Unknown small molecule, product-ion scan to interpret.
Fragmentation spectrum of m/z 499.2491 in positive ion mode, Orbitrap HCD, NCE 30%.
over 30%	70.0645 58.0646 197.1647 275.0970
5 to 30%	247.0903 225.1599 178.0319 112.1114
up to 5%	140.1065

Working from [M+H]+: M = 499.2491 - 1.0073 = 498.2418 Da.
Elemental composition C25H34N6O3S (+1.0 ppm, RDBE 12), picked from 116 formulas within 5 ppm.
Interpreting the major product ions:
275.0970 C13H15N4OS+, loss of C12H20N2O2
225.1599 C12H21N2O2+, loss of C13H14N4OS
197.1647 C11H21N2O+, loss of C14H14N4O2S
112.1114 C7H14N+, loss of C18H21N5O3S
70.0645 C4H8N+, loss of C21H27N5O3S; pyrrolinium (proline/pyrrolidine immonium)
58.0646 C3H8N+, loss of C22H27N5O3S
Rough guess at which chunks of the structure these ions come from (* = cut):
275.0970 *N1CCCC1C(=O)Nc1snnc1-c1ccccc1
225.1599 *C(=O)C(NC(=O)C(C)NC)C1CCCCC1
197.1647 *C(NC(=O)C(C)NC)C1CCCCC1
112.1114 *NC(*)C1CCCCC1
Note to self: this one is C1CCCCC1C(NC(=O)C(C)NC)C(=O)N1CCCC1C(=O)Nc1snnc1-c1ccccc1, C25H34N6O3S.
